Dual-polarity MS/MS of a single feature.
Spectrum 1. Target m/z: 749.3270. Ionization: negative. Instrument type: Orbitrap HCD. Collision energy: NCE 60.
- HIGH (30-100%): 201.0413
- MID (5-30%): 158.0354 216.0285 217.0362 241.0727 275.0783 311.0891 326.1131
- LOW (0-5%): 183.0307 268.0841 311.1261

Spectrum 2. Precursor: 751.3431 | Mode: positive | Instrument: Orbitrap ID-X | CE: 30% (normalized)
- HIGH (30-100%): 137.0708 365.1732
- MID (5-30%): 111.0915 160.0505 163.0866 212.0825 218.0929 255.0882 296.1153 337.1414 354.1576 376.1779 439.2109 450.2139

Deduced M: 750.3343 from 749.3270 as [M-H]-; 750.3358 from 751.3431 as [M+H]+.
{"formula": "C37H42N12O6", "fragments": "from the [M-H]- precursor, 275.0783 C12H11N4O4-; 241.0727 C12H9N4O2-; 201.0413 C9H5N4O2-; 183.0307 C9H3N4O-; 158.0354 C8H4N3O-", "smiles": "CCn1nc(C)cc1C(=O)Nc1nc2cc(C(N)=O)ccc2n1CC=CCn1c(NC(=O)c2cc(C)nn2CC)nc2cc(C(N)=O)cc(OCCCO)c21", "name": "STING agonist-3"}
